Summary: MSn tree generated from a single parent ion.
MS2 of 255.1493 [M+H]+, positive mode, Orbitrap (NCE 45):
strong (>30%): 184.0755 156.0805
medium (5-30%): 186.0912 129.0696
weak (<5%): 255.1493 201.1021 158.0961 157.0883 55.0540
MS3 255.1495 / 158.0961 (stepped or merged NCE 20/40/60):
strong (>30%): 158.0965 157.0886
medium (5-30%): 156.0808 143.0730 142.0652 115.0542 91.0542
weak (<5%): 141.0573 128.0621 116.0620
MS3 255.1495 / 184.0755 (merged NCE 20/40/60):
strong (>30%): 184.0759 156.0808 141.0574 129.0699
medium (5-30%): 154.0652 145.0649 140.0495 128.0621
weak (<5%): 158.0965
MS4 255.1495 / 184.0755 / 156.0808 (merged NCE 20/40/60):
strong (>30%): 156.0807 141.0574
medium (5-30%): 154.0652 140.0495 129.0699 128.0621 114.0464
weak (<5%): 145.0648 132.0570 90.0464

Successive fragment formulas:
C16H19N2O+, minus C5H7NO gives C11H12N+
C16H19N2O+, minus C4H9N gives C12H10NO+, minus CO gives C11H10N+
Formula: C16H18N2O
Smiles: Cc1ccc2nc(C)c(C(=O)NCC3CC3)cc2c1
